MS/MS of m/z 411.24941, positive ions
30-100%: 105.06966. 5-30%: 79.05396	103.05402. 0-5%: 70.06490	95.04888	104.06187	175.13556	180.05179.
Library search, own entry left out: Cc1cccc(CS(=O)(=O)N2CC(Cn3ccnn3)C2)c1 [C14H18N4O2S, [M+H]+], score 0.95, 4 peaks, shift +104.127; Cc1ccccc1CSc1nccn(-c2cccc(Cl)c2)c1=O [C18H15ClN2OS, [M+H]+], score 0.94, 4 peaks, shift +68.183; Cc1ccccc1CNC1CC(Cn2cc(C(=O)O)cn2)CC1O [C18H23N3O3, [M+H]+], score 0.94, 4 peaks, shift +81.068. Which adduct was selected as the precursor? [M+H]+. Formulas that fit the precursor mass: C22H30N6O2 (-2.2 ppm), C13H32FN10O2P (-2.4 ppm), C16H35ClN6O4 (+3.2 ppm), C19H31FN6O3 (-5.0 ppm); 32 CHNOPSFCl formulas within 5 ppm. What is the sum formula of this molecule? C22H30N6O2. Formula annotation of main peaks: 105.06966 C8H9+; 103.05402 C8H7+; 79.05396 C6H7+. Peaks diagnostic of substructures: 70.06490 = pyrrolinium (proline/pyrrolidine immonium). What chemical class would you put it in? Pteridines and derivatives. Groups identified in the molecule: lactam; tertiary amine; benzene ring; pyrrolidine; pyrimidine. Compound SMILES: CCCCOc1nc(N)c2c(n1)N(Cc1cccc(CN3CCCC3)c1)CC(=O)N2. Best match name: Vesatolimod. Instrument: Orbitrap ID-X. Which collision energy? 60% (normalized).
